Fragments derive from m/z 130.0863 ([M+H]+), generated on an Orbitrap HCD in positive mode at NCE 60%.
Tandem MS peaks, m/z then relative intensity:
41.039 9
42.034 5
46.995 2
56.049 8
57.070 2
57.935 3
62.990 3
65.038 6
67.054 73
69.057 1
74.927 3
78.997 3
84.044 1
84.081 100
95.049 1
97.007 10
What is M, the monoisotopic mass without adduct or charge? 129.0790
Any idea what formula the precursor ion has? C6H12NO2+
Which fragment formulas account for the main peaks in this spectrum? 84.081 C5H10N+; 67.054 C5H7+; 65.038 C5H5+; 56.049 C3H6N+; 42.034 C2H4N+; 41.039 C3H5+
Peak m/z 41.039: C3H5+
Which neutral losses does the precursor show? CH2O2 (formic acid (or H2O + CO)) to 84.081, C3H6O2 (C3H6O2 (methyl acetate or propionic acid)) to 56.049, C4H8O2 (C4H8O2) to 42.034
Which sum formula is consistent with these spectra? C6H11NO2
What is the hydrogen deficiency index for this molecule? 2
What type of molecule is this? Carboxylic acids and derivatives / Amino acids, peptides, and analogues
Natural-product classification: Amino acids and Peptides / Small peptides
Present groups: carboxylic acid; primary amine
Report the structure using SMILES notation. NC1(C(=O)O)CCCC1
Common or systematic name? cycloleucine
What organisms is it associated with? Streptomyces hydrogenans
